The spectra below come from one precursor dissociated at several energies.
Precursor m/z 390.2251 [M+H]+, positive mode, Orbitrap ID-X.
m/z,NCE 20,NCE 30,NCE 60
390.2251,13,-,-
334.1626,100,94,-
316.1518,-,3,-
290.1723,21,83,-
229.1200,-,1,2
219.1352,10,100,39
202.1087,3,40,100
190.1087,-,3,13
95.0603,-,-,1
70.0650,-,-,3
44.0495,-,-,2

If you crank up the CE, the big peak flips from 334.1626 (C14H20N7O3+) to 202.1087 (C10H12N5+).
1. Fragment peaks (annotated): 334.1626 C14H20N7O3+, 290.1723 C13H20N7O+, 219.1352 C10H15N6+, 202.1087 C10H12N5+, 190.1087 C9H12N5+
2. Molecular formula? C18H27N7O3
3. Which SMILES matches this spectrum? CC(NC(=O)OC(C)(C)C)C(=O)NCc1nnc2ccc(N3CCCC3)nn12
